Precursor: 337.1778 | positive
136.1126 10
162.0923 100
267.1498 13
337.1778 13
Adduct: [M+H]+
Formula: C18H20N6O
Fragments: 267.1498 C17H19N2O+, 162.0923 C10H12NO+, 136.1126 C9H14N+
Rdbe: 12
Smiles: Cc1cc(C(=O)Nc2ccc(Cc3nnn[nH]3)cc2)c(C)n1C1CC1
Instrument: Bruker timsTOF Pro 2
Collision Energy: 20 eV
Ccs: 191.5
